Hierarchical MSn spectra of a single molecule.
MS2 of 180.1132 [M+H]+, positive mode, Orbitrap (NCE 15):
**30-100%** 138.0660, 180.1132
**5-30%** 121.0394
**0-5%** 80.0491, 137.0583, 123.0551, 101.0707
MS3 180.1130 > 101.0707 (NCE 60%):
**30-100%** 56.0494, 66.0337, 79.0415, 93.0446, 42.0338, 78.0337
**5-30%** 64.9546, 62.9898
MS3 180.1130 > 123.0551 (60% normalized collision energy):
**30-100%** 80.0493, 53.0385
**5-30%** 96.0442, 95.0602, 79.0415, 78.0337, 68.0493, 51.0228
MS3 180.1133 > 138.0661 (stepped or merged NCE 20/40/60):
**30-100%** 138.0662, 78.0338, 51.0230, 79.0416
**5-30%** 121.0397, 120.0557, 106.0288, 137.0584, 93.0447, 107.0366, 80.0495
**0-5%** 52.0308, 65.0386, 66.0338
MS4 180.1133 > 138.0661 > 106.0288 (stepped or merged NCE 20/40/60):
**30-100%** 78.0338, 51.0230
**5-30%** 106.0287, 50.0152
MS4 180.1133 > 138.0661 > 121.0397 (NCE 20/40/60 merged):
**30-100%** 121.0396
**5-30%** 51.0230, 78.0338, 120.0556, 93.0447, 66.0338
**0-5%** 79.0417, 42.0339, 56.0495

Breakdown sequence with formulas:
C9H14N3O+ -(C5H5N)-> C4H9N2O+
C9H14N3O+ -(C3H7N)-> C6H7N2O+
C9H14N3O+ -(C3H6)-> C6H8N3O+ -(H4N2)-> C6H4NO+
C9H14N3O+ -(C3H6)-> C6H8N3O+ -(H3N)-> C6H5N2O+
Which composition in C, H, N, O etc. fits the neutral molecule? C9H13N3O. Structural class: Organoheterocyclic compounds > Pyridines and derivatives > Pyridinecarboxylic acids and derivatives. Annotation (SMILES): CC(C)NNC(=O)c1ccncc1. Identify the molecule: iproniazid.
